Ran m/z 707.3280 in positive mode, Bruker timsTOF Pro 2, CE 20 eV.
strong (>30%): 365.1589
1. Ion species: [2M+Na]+
2. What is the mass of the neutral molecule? 342.1692
3. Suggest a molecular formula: C18H22N4O3
4. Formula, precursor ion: C36H44N8NaO6+
5. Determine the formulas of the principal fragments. 365.1589 C18H22N4NaO3+
